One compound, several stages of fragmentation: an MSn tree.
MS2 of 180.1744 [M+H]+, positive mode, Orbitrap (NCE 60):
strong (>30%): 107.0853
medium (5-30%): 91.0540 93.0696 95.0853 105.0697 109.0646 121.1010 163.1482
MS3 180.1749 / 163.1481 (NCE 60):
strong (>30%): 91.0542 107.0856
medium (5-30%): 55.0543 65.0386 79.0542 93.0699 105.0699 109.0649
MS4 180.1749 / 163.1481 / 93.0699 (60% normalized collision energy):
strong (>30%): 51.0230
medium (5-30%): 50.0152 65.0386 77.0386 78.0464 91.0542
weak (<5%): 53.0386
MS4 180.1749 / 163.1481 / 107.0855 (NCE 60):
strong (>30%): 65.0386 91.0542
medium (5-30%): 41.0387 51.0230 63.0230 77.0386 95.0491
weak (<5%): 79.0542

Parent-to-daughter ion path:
C12H22N+, minus H3N gives C12H19+, minus C5H10 gives C7H9+
C12H22N+, minus H3N gives C12H19+, minus C4H8 gives C8H11+
FORMULA: C12H21N
SMILES: CC12CC3CC(C)(C1)CC(N)(C3)C2
NAME: Memantine
